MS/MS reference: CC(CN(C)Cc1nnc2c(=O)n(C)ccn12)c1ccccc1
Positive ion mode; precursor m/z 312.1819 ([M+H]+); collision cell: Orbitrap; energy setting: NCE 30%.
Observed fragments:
+++, above 30% of base peak	119.085 [C9H11+] / 162.128 [C11H16N+]
++, 5-30%	91.054 [C7H7+] / 141.066
+, below 5%	44.049 [C2H6N+] / 123.055
